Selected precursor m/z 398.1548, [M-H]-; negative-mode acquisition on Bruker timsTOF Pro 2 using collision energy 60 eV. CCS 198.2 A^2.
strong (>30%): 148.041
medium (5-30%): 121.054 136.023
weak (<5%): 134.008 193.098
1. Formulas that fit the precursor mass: C21H25N3O3S (+1.0 ppm), C13H26F5N3O3S (+1.4 ppm), C18H32ClF2NS2 (-3.0 ppm); 108 CHNOPSFCl formulas within 10 ppm
2. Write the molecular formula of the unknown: C21H25N3O3S
3. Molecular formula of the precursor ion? C21H24N3O3S-
4. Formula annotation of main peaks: 148.041 C8H6NO2-; 136.023 C7H6NS-; 121.054 C7H7NO-
5. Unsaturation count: 11
6. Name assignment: N-{[(2-methoxy-5-methylphenyl)carbamoyl]methyl}-2-(2,3,4,5-tetrahydro-1,5-benzothiazepin-5-yl)acetamide
7. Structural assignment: O(C)c1ccc(C)cc1NC(=O)CNC(=O)CN1CCCSc2ccccc21
